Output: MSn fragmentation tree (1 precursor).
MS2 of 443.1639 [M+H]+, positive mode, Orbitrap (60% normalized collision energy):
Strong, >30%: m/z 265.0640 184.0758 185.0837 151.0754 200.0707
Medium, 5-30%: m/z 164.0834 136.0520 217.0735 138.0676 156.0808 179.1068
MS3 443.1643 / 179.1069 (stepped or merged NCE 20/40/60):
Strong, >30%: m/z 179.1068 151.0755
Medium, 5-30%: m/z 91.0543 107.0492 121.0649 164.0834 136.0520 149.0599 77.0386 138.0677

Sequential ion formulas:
C23H27N2O5S+, minus C12H12N2O3S gives C11H15O2+
Q: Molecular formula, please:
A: C23H26N2O5S
Q: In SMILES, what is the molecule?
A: COc1ccc(CC(C)NS(=O)(=O)c2cc3c4c(c2)c(C)cc(=O)n4CC3)cc1OC
